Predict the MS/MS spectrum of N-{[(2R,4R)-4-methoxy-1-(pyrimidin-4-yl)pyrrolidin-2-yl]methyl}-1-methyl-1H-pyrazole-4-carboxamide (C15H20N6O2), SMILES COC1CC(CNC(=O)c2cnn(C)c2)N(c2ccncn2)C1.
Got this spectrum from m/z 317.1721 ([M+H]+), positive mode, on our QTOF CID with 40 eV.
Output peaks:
mz=109.0400 int=100 C5H5N2O+ | mz=120.0561 int=6 C6H6N3+ | mz=121.0640 int=2
mz=137.0585 int=6 | mz=152.0825 int=7 C7H10N3O+ | mz=160.0878 int=20 C9H10N3+
mz=192.1134 int=11 C10H14N3O+
Ion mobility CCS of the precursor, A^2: 177.6
